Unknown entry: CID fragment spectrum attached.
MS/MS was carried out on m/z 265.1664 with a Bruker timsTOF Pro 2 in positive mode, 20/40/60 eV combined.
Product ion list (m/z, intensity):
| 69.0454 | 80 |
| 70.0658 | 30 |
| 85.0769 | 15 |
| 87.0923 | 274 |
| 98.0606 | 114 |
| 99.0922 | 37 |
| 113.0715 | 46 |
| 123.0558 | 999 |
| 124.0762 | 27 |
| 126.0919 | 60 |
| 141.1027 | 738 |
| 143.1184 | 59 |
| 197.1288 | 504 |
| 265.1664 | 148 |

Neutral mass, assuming [M+H]+: 265.1664 - 1.0073 = 264.1591 Da.
Of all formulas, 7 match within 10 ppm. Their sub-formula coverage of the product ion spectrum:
C13H20N4O2 +1.9 ppm, 100%
C10H21FN4O3 -2.4 ppm, 49%
C11H25N2O3P -4.4 ppm, 49%
C12H25ClN2O2 -5.0 ppm, 14%
C8H21ClN8 +5.1 ppm, 65%
Selected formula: C13H20N4O2 (error +1.9 ppm, RDBE 6).
Fragment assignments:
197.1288 C10H17N2O2+, loss of C3H4N2
141.1027 C7H13N2O+, loss of C6H8N2O
123.0558 C6H7N2O+, loss of C7H14N2O
98.0606 C5H8NO+, loss of C8H13N3O
87.0923 C4H11N2+, loss of C9H10N2O2
Bond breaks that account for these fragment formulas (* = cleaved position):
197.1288 *CCC(=O)N1CCN(C(=O)CC)CC1
141.1027 *N1CCN(C(=O)CC)CC1
123.0558 *C(=O)CCn1cccn1
87.0923 *N1CCN(*)CC1
Confirmed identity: 1-(4-propanoylpiperazin-1-yl)-3-(1H-pyrazol-1-yl)propan-1-one, C13H20N4O2, CCC(=O)N1CCN(C(=O)CCn2cccn2)CC1
Positional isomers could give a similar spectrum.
